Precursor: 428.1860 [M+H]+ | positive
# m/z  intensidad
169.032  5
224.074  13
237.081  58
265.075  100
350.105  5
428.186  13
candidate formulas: C20H25N7O2S (-0.8 ppm), C17H23F2N7O4 (+1.8 ppm), C24H26FNO5 (-1.8 ppm), C15H28F2N5O5P (-2.1 ppm), C12H29F3N5O6P (-4.8 ppm); 71 CHNOPSFCl formulas within 5 ppm
formula: C20H25N7O2S
fragments: 265.075 C11H13N4O2S+; 237.081 C10H13N4OS+
smiles: O=C(C1CCCN1c1nnc(N2CCCC2=O)s1)N1CCN(c2ccccn2)CC1
instrument: Orbitrap ID-X
collision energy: NCE 20
